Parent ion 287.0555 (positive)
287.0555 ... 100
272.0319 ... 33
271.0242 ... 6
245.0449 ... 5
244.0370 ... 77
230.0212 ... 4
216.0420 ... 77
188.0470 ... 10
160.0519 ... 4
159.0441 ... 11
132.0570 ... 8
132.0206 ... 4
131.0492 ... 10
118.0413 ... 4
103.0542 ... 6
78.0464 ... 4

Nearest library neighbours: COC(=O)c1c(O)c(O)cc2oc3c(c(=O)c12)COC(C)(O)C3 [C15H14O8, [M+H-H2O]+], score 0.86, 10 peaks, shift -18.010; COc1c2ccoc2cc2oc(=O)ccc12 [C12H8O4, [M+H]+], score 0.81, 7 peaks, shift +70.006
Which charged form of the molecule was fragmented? [M+H-H2O]+
Which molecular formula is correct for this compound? C15H12O7
Name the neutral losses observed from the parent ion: CH3 (a methyl radical) to 272.0319
Superclass/class: 1-benzopyrans
What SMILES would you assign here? c1(O)c(OC)cc2oc3c(c(=O)c2c1C(=O)O)COC(C)=C3
Instrument: Orbitrap ID-X, MSn scans merged into one pseudo-MS2
Which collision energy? merged NCE 20/40/45/60
